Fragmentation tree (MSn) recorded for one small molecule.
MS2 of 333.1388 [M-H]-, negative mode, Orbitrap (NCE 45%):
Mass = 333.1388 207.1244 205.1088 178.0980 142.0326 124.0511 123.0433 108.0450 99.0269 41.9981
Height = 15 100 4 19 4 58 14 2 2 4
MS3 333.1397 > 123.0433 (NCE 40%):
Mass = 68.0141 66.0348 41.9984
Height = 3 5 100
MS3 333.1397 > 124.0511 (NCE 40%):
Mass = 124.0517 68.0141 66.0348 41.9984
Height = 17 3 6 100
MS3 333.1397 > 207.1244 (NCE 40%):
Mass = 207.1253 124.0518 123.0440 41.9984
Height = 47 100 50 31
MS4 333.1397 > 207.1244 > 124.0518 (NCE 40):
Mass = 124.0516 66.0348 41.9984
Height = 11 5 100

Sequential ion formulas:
C16H21N4O2S- -(C11H16NOS)-> C5H5N3O-
C16H21N4O2S- -(C11H15NOS)-> C5H6N3O-
C16H21N4O2S- -(C6H6OS)-> C10H15N4O- -(C5H9N)-> C5H6N3O-
Formula: C16H22N4O2S
Assigned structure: c1(C2CC2)nn(C2CCN(C(=O)C34CSC(C3)C4)CC2)c(=O)[nH]1
